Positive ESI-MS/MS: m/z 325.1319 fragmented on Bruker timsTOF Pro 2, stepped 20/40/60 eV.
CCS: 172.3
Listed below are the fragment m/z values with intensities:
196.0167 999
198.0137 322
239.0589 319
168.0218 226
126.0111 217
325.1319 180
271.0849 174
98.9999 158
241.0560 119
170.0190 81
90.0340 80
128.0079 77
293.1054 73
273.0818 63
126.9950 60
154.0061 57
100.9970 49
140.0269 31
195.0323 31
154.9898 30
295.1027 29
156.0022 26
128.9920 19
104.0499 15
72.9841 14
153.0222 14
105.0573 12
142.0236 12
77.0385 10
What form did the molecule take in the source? [M+H]+. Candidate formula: C16H21ClN2O3. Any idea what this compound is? 2-chloro-N-(cyclopropylmethyl)-5-acetamido-N-(2-methoxyethyl)benzamide. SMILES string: CC(=O)Nc1ccc(Cl)c(C(=O)N(CCOC)CC2CC2)c1.
